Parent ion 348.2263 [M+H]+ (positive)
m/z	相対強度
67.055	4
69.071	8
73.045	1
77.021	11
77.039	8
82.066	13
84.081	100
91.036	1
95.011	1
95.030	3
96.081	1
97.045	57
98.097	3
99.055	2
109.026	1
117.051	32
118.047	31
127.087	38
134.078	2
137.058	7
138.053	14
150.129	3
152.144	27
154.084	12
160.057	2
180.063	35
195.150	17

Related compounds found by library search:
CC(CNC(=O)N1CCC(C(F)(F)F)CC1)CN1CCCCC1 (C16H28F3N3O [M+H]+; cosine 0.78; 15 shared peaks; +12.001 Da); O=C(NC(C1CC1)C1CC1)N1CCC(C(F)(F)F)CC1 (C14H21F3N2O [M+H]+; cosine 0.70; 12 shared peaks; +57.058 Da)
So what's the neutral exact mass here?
347.2184
Formula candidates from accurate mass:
C12H26FN9O2 (-0.9 ppm), C17H28F3N3O (+1.7 ppm), C17H34ClN3S (+8.1 ppm), C16H30FN3O4 (-8.7 ppm); 17 CHNOPSFCl formulas within 10 ppm
Predicted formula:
C17H28F3N3O
Indicative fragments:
84.081 = tetrahydropyridinium (piperidine type)
How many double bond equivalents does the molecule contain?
4
Proposed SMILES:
O=C(NC1CCN(C2CCCC2)CC1)N1CCC(C(F)(F)F)CC1
Instrument:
Bruker timsTOF Pro 2
Collision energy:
60 eV
CCS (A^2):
182.2
